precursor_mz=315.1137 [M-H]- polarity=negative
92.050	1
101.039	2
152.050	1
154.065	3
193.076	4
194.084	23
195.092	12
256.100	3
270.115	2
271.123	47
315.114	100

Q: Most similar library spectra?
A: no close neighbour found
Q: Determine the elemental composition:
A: C20H16N2O2
Q: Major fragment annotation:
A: 271.123 C19H15N2-, 195.092 C13H11N2-, 194.084 C13H10N2-
Q: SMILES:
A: c1(O)c(C#N)c(C)n(-c2ccccc2)c(=O)c1Cc1ccccc1
Q: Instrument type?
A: Orbitrap ID-X
Q: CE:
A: NCE 20/45/60 merged
